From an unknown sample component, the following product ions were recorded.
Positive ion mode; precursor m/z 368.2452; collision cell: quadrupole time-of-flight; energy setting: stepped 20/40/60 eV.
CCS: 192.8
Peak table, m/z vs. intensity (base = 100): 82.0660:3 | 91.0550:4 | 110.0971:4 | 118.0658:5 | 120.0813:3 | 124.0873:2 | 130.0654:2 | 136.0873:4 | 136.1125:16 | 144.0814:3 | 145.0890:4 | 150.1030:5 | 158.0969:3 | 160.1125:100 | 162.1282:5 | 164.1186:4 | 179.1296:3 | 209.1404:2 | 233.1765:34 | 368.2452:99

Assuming [M+H]+, subtracting the adduct gives 368.2452 - 1.0073 = 367.2379 Da for the neutral.
My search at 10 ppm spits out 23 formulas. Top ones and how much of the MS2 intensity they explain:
C18H30FN5O2 -1.2 ppm, 97%
C21H29N5O +1.9 ppm, 97%
C18H33N5OS -7.2 ppm, 97%
Coverage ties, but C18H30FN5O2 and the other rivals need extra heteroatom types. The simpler C21H29N5O is right (+1.9 ppm; RDBE 10).
Annotated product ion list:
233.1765 C13H21N4+, loss of C8H9NO
160.1125 C11H14N+, loss of C10H16N4O
150.1030 C8H12N3+, loss of C13H18N2O
136.1125 C9H14N+, loss of C12H16N4O
118.0658 C8H8N+, loss of C13H22N4O
Cleaved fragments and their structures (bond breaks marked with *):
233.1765 *CCCC(*)N1CCC(c2n[nH]c(CC)n2)CC1
136.1125 *CCN(*)c1ccc(C)cc1
118.0658 *CN(*)c1ccc(C)cc1
These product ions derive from n1c(C2CCN(C3CCCN(c4ccc(C)cc4)C3=O)CC2)n[nH]c1CC, molecular formula C21H29N5O.
